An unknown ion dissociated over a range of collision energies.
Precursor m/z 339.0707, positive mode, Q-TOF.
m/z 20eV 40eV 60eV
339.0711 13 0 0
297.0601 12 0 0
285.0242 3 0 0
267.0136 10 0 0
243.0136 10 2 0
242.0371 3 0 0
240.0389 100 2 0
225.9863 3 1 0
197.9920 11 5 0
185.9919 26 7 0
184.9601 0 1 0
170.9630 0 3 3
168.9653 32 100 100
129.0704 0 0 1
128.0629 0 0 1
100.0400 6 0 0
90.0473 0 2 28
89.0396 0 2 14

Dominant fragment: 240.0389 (C11H15BrN+) at low energy, 168.9653 (C7H6Br+) at high energy.
{"adduct": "[M+H]+", "fragments": "297.0601 C13H18BrN2O+, 267.0136 C11H12BrN2O+, 240.0389 C11H15BrN+, 197.9920 C8H9BrN+, 185.9919 C7H9BrN+, 168.9653 C7H6Br+, 90.0473 C7H6+, 89.0396 C7H5+", "formula": "C15H19BrN2O2", "smiles": "CC(=O)NCC(=O)N(Cc1cccc(Br)c1)CC1CC1"}
